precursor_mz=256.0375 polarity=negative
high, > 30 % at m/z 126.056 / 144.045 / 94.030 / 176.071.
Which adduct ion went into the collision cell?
[M-H]-
Formula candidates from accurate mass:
C9H14ClF2NOS (-1.9 ppm), C11H12ClNO4 (-2.8 ppm), C6H9F2N3O6 (-4.5 ppm); 12 CHNOPSFCl formulas within 5 ppm
Candidate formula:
C11H12ClNO4
Which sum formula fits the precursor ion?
C11H11ClNO4-
Degrees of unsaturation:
6
Substructures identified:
carboxylic acid, amide, methoxy, benzene ring, aryl chloride
Annotated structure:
COC(C)C(=O)Nc1ccc(Cl)c(C(=O)O)c1
Which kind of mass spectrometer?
Orbitrap ID-X
Which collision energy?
NCE 60%
